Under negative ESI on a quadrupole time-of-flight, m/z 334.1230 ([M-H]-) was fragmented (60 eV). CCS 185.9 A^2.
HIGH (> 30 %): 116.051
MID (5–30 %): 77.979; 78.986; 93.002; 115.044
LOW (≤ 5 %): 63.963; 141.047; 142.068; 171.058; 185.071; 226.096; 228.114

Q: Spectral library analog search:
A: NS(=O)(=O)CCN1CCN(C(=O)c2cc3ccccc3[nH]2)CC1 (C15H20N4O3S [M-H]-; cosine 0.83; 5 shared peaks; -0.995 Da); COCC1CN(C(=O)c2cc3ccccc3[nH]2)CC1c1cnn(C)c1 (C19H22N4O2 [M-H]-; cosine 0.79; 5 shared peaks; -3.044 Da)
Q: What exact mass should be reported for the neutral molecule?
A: 335.1304
Q: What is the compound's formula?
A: C16H21N3O3S
Q: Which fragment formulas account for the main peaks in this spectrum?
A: 116.051 C8H6N-, 115.044 C8H5N-, 93.002 C2H5O2S-
Q: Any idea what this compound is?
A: 2-[4-(2-methanesulfonylethyl)piperazine-1-carbonyl]-1H-indole
Q: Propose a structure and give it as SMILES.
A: CS(=O)(=O)CCN1CCN(C(=O)c2cc3ccccc3[nH]2)CC1
